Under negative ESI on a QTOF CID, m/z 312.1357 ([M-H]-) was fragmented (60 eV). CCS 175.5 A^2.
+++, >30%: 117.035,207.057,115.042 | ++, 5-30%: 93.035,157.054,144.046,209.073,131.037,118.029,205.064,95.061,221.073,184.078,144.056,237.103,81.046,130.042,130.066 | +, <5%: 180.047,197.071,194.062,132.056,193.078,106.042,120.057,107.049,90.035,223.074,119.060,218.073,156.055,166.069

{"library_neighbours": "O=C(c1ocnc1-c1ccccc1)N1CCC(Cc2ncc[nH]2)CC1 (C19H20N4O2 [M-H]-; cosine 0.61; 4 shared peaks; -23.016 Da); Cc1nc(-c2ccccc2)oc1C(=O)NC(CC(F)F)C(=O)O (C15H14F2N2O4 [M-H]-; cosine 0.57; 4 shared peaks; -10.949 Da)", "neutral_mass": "313.1426", "formula": "C17H19N3O3", "rdbe": "10", "smiles": "N(C)(Cc1cnn(CC)c1)Cc1c(C(=O)O)oc2ccccc12"}
